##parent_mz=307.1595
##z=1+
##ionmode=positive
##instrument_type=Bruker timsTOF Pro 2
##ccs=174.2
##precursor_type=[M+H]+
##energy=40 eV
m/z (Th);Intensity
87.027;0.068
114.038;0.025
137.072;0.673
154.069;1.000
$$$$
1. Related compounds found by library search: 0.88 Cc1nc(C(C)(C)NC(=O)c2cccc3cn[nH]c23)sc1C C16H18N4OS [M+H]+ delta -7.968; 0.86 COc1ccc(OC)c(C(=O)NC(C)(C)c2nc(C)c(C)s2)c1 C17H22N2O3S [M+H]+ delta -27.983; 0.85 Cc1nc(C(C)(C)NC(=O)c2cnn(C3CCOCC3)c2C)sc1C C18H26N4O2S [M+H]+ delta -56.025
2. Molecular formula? C15H22N4OS
3. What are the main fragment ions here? 154.069 C8H12NS+, 137.072 C7H9N2O+
4. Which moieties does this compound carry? amide, pyrazole, thiazole
5. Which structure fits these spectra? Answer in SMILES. c1(C)sc(C(C)(C)NC(=O)c2c(C)nn(C)c2C)nc1C
